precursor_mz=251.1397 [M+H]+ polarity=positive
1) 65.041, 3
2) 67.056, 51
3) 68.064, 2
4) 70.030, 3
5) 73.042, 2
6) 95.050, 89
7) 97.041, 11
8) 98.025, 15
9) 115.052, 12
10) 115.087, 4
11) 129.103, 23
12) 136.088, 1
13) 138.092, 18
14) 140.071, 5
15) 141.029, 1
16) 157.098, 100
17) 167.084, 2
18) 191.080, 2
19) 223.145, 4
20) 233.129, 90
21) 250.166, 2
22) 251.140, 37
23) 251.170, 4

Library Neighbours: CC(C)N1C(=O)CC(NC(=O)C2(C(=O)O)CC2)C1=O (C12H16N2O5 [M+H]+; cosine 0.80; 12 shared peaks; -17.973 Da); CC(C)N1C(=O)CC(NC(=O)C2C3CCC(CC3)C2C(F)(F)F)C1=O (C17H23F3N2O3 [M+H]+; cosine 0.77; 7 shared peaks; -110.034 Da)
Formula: C13H18N2O3
Fragments: 233.129 C13H17N2O2+; 157.098 C7H13N2O2+; 129.103 C6H13N2O+; 95.050 C6H7O+; 67.056 C5H7+
Smiles: N1(C(C)C)C(=O)CC(NC(=O)C2CC=CC2)C1=O
Instrument: Bruker timsTOF Pro 2
Collision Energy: stepped 20/40/60 eV
Ccs: 158.5
